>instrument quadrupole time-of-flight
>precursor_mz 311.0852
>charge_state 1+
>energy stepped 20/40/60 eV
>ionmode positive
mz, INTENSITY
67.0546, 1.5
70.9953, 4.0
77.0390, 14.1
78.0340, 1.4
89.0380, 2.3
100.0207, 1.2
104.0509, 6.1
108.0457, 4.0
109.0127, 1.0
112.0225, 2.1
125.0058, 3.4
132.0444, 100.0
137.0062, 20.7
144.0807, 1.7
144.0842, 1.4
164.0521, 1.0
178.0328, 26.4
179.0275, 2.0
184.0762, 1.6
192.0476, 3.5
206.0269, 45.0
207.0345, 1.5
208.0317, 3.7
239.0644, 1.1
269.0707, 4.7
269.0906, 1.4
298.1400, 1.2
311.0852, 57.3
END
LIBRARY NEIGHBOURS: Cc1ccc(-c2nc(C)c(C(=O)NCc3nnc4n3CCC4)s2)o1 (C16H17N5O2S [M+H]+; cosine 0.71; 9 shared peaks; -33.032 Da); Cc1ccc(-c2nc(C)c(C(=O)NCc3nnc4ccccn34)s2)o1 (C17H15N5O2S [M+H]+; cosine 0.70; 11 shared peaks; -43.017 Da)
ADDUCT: [M+H-CH3OH]+
CANDIDATE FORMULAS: C18H18N2O3S (+0.9 ppm), C11H24ClN4O2PS (-1.4 ppm), C19H11FN6 (+3.6 ppm), C10H17ClF2N6O3 (+6.6 ppm), C13H16F2N6OS (-9.6 ppm); 88 CHNOPSFCl formulas within 10 ppm
FORMULA: C18H18N2O3S
FRAGMENTS: 206.0269 C10H8NO2S+, 178.0328 C9H8NOS+, 132.0444 C8H6NO+
SMILES: c1(C)ccc(-c2nc(C)c(C(=O)Nc3ccccc3COC)s2)o1
NAME: N-[2-(methoxymethyl)phenyl]-4-methyl-2-(5-methylfuran-2-yl)-1,3-thiazole-5-carboxamide
